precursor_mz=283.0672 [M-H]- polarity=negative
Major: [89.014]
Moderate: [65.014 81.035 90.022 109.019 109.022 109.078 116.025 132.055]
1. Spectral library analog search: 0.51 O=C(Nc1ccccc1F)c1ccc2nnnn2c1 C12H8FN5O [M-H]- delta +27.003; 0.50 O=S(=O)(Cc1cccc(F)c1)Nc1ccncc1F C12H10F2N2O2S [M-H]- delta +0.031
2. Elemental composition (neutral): C11H13FN4O2S
3. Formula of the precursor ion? C11H12FN4O2S-
4. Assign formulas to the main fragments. 109.078 C6H9N2-, 90.022 C5H2N2-, 89.014 C5HN2-
5. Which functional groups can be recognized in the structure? sulfonamide, pyridine, imidazole, aryl fluoride
6. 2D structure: CC(C)n1cnc(S(=O)(=O)Nc2ncccc2F)c1
7. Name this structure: N-(3-fluoropyridin-2-yl)-1-(propan-2-yl)-1H-imidazole-4-sulfonamide
8. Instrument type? Bruker timsTOF Pro 2
9. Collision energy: 60 eV
10. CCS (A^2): 165.5
